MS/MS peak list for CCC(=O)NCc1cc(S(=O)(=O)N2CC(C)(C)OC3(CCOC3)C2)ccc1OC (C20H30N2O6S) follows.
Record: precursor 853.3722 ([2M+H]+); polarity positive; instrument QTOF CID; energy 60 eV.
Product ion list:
Big peaks | 170.119 184.043 240.069 256.062 339.137
Mid-size peaks | 82.064 83.050 152.108 192.103 285.090 427.189
Ion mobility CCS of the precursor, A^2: 278.9
